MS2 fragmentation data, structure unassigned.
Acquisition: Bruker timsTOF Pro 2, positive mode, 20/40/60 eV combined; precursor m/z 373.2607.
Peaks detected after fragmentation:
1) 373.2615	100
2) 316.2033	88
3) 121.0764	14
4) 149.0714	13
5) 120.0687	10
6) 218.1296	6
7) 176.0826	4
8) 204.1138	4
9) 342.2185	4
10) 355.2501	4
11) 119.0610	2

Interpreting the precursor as [M+H]+ gives M = 373.2607 - 1.0073, i.e. 372.2534 Da.
The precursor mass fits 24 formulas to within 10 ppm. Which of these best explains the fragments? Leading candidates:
C14H32N10S +0.6 ppm, 79%
C12H34FN8O2P +2.1 ppm, 74%
C21H32N4O2 +2.4 ppm, 100%
C11H30F2N10O2 +3.5 ppm, 75%
C16H33ClN8 +4.7 ppm, 87%
m/z 355.2501 fits C21H32N4O2 (as C21H31N4O+) and rules out C16H33ClN8.
Going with C21H32N4O2 here - most fragments fit it, +2.4 ppm off, RDBE 8.
Explaining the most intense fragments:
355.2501 C21H31N4O+, loss of water (H2O)
342.2185 C20H28N3O2+, loss of methylamine (CH5N)
316.2033 C18H26N3O2+, loss of C3H7N
218.1296 C12H16N3O+, loss of C9H17NO
204.1138 C11H14N3O+, loss of C10H19NO
176.0826 C9H10N3O+, loss of C12H23NO
149.0714 C8H9N2O+, loss of C13H24N2O
121.0764 C7H9N2+, loss of C14H24N2O2
120.0687 C7H8N2+, loss of C14H25N2O2
Output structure CN1CCN(c2cc(C(=O)N3CC(C)(C)OC4(CCCC4)C3)ccn2)CC1, formula C21H32N4O2.
